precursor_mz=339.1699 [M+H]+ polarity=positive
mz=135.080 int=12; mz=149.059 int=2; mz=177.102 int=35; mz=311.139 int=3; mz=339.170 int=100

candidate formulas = C12H26N4O5S (+0.7 ppm), C16H26F3O2P (+1.1 ppm), C20H22N2O3 (-1.2 ppm), C15H23ClN6O (+1.3 ppm), C17H23FN2O4 (-4.6 ppm); 22 CHNOPSFCl formulas within 5 ppm
formula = C20H22N2O3
precursor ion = C20H23N2O3+
fragments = 311.139 C18H19N2O3+; 177.102 C10H13N2O+; 135.080 C9H11O+
neutral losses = C2H4 (ethylene) to 311.139
smiles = CCOc1ccc(CC(=O)Nc2cccc(N3CCCC3=O)c2)cc1
name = 2-(4-ethoxyphenyl)-N-[3-(2-oxopyrrolidin-1-yl)phenyl]acetamide
instrument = Orbitrap ID-X
collision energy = NCE 20
